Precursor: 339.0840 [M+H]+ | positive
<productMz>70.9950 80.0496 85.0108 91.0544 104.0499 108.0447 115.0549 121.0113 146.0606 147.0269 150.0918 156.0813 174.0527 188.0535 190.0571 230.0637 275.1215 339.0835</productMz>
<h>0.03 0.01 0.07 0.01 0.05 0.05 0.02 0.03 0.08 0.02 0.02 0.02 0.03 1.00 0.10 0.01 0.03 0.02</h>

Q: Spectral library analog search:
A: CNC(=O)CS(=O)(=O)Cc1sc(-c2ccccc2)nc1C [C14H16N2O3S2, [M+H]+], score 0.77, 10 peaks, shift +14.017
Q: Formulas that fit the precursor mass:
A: C15H18N2O3S2 (+2.5 ppm), C9H19N6O2PS2 (+5.5 ppm), C12H16F2N2O5S (+5.7 ppm), C23H11FO2 (+7.1 ppm), C15H12F6O2 (+7.6 ppm); 107 CHNOPSFCl formulas within 10 ppm
Q: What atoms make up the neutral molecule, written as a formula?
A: C15H18N2O3S2
Q: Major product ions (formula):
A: 188.0535 C11H10NS+
Q: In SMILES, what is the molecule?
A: Cc1nc(-c2ccccc2)sc1CS(=O)(=O)CC(=O)N(C)C
Q: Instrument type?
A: Bruker timsTOF Pro 2
Q: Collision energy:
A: stepped 20/40/60 eV
Q: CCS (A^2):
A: 178.6
